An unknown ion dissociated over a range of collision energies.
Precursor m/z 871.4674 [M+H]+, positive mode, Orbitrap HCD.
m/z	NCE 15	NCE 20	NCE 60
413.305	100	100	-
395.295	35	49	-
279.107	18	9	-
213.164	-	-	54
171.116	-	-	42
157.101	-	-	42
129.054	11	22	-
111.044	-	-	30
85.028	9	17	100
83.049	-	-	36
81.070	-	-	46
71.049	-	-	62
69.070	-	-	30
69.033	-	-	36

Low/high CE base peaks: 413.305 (C27H41O3+) / 85.028 (C4H5O2+).
FORMULA	C44H70O17
SMILES	CC1CCC2(OC1)OC1CC3C4CC=C5CC(OC6OC(CO)C(OC7OCC(O)C(O)C7O)C(O)C6OC6OC(C)C(O)C(O)C6O)CCC5(C)C4CCC3(C)C1(O)C2C
NAME	17-Hydroxy sprengerinin C
